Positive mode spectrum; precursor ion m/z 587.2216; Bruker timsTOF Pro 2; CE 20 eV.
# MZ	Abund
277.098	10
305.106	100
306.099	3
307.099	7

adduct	[2M+Na]+
formula	C12H18N4O2S
precursor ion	C24H36N8NaO4S2+
